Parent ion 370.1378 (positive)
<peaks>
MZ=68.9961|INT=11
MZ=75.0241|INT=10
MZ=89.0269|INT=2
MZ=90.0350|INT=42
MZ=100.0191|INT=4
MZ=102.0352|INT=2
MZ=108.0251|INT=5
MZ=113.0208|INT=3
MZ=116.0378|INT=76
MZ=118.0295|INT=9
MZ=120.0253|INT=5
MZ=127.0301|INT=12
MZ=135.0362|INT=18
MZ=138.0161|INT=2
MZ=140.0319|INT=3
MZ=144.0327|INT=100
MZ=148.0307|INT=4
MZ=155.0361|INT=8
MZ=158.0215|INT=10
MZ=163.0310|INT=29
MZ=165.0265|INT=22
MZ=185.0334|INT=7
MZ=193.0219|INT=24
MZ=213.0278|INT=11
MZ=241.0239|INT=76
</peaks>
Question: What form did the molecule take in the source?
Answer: [M+H]+
Question: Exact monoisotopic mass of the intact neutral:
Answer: 369.1300
Question: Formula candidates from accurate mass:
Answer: C17H18F3N3O3 (+1.3 ppm), C25H17F2N (-6.5 ppm), C16H20FN3O6 (-8.4 ppm); 94 CHNOPSFCl formulas within 10 ppm
Question: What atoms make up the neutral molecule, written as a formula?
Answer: C17H18F3N3O3
Question: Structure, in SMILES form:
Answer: CC1(CNC(=O)c2cccc(-c3noc(C(F)(F)F)n3)c2)CCOCC1
Question: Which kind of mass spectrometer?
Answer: Bruker timsTOF Pro 2
Question: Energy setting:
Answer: 60 eV
Question: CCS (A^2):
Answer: 186.1
